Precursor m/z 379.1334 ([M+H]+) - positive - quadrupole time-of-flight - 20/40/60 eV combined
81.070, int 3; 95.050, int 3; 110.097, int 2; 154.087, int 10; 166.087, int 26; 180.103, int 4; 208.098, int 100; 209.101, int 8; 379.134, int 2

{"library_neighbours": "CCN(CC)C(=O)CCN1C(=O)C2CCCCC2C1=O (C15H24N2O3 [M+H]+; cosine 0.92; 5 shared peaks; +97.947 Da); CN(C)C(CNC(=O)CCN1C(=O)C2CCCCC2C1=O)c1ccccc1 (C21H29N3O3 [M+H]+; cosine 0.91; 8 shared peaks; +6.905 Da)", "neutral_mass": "378.1249", "formula": "C18H22N2O5S", "fragments": "208.098 C11H14NO3+; 166.087 C9H12NO2+; 154.087 C8H12NO2+", "smiles": "CS(=O)(=O)c1cccc(NC(=O)CCN2C(=O)C3CCCCC3C2=O)c1"}
